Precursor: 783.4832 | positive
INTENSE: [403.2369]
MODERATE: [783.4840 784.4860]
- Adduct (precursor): [2M+Na]+
- Neutral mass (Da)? 380.2464
- Deduce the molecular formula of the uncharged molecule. C24H32N2O2
- Instrument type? Bruker timsTOF Pro 2
- Which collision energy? 20 eV
- CCS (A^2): 277.7
